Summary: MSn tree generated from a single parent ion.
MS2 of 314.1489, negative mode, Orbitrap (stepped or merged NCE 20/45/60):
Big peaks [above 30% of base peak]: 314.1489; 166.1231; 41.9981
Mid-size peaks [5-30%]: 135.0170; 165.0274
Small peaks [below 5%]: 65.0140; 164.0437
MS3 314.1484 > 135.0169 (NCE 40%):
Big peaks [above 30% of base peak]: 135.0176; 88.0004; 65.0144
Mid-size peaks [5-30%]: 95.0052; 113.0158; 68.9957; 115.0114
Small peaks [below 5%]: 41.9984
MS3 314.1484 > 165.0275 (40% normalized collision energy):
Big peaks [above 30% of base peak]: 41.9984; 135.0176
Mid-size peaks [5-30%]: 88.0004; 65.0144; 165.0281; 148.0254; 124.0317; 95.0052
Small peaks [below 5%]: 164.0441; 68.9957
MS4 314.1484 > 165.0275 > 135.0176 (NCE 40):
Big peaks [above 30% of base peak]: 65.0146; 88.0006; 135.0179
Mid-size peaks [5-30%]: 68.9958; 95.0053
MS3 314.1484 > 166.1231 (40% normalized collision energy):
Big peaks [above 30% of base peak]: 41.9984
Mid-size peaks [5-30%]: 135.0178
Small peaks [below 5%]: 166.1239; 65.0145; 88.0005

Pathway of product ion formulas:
C15H19F3N3O- -(C11H17NO)-> C4H2F3N2-
C15H19F3N3O- -(C5H3F3N2)-> C10H16NO-
ADDUCT: [M-H]-
FORMULA: C15H20F3N3O
SMILES: O=C(NCc1ncc(C(F)(F)F)[nH]1)C1CC1C1CCCCC1
